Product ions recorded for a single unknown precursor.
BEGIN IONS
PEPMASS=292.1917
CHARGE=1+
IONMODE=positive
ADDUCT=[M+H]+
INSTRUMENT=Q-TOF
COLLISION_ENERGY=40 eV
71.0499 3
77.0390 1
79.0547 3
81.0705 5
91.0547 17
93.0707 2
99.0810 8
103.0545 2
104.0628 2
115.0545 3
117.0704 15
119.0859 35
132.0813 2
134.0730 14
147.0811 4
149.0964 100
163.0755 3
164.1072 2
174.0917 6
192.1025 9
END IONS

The [M+H]+ assignment implies a neutral mass of 292.1917 - 1.0073 = 291.1844 Da.
10 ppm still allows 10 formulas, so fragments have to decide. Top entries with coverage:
C17H25NO3 +3.4 ppm, 98%
C15H22FN5 -5.2 ppm, 36%
C10H22FN7O2 +8.7 ppm, 19%
No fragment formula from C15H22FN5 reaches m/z 192.1025, yet C17H25NO3 explains it as C11H14NO2+.
Record: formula C17H25NO3; mass accuracy +3.4 ppm; RDBE 6; chosen by fragment support.
Fragment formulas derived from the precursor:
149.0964 C10H13O+, loss of C7H13NO2
134.0730 C9H10O+, loss of C8H16NO2
119.0859 C9H11+, loss of C8H15NO3
117.0704 C9H9+, loss of C8H17NO3
91.0547 C7H7+, loss of C10H19NO3; benzyl/tropylium
Name: N-[2-(3-methoxy-4-methylphenyl)ethyl]-2-methyloxane-3-carboxamide; Formula: C17H25NO3; SMILES: c1cc(CCNC(=O)C2CCCOC2C)cc(OC)c1C
